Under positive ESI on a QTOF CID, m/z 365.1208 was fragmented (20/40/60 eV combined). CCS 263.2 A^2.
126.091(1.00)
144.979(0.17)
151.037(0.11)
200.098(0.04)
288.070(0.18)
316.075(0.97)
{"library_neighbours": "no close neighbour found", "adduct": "[M+NH4]+", "formula": "C14H21NO5S2", "fragments": "288.070 C12H18NO3S2+; 144.979 C5H5OS2+; 126.091 C7H12NO+", "smiles": "COCC1(C(=O)OC)CCCCN1S(=O)(=O)c1cc(C)cs1"}
